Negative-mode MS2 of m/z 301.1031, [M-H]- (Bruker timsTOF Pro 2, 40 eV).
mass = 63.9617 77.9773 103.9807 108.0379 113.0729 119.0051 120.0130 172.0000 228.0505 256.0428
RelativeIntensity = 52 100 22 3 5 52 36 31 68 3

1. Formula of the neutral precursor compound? C13H19FN2O3S
2. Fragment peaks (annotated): 228.0505 C10H11FNO2S-, 119.0051 C3H5NO2S-, 77.9773 CH2O2S-
3. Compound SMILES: CN(C)C(=O)C(C)(C)NS(=O)(=O)Cc1ccc(F)cc1
